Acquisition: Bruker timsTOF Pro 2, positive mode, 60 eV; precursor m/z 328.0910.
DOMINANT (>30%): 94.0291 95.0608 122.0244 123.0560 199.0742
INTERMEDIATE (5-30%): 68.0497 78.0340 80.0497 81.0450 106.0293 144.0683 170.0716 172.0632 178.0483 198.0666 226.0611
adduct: [M+H]+
formula: C14H12F3N3O3
smiles: O=C(NCc1ccnc(OCC(F)(F)F)c1)c1cccnc1O
name: 2-hydroxy-N-{[2-(2,2,2-trifluoroethoxy)pyridin-4-yl]methyl}pyridine-3-carboxamide
